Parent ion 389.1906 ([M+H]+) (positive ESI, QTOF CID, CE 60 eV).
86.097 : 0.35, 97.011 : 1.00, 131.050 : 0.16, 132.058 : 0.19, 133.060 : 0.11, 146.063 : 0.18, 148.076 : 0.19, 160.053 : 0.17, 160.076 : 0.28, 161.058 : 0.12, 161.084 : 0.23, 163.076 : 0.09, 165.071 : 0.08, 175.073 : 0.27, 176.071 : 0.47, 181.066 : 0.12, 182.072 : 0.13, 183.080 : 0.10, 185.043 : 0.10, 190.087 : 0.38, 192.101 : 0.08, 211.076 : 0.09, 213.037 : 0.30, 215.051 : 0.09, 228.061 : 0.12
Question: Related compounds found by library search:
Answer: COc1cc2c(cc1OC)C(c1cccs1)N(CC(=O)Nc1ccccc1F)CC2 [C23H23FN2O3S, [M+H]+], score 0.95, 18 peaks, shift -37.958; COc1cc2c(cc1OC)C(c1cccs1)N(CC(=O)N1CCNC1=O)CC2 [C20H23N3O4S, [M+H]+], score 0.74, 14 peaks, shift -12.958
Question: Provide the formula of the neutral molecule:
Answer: C21H28N2O3S
Question: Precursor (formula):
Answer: C21H29N2O3S+
Question: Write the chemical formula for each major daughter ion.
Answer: 213.037 C13H9OS+, 190.087 C11H12NO2+, 176.071 C10H10NO2+, 97.011 C5H5S+, 86.097 C5H12N+
Question: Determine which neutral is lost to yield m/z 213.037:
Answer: C8H20N2O2
Question: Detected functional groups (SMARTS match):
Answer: amide, methoxy, tertiary amine, benzene ring, thiophene
Question: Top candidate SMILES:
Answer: COc1cc2c(cc1OC)C(c1cccs1)N(CC(=O)NCC(C)C)CC2
